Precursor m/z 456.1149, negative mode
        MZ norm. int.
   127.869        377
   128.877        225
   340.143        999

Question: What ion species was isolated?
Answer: [M+Cl]-
Question: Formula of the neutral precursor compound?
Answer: C23H23N3O3S
Question: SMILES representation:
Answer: CS(=O)(=O)N1CCCc2cc(C(=O)Nc3ccc(Cc4ccncc4)cc3)ccc21
Question: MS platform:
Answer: Orbitrap ID-X
Question: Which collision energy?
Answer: 60% (normalized)
